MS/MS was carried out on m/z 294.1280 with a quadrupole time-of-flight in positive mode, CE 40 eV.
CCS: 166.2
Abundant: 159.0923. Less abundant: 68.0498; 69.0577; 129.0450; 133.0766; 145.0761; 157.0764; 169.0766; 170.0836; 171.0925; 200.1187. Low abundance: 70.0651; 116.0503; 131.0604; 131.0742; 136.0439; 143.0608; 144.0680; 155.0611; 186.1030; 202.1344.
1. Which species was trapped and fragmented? [M+H]+
2. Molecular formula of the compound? C14H19N3O2S
3. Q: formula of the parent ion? C14H20N3O2S+
4. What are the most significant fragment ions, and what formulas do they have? 171.0925 C11H11N2+; 170.0836 C11H10N2+; 159.0923 C10H11N2+; 157.0764 C10H9N2+; 145.0761 C9H9N2+; 133.0766 C8H9N2+; 69.0577 C4H7N+; 68.0498 C4H6N+
5. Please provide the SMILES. CCS(=O)(=O)N1CCCN(c2ccc(C#N)cc2)CC1
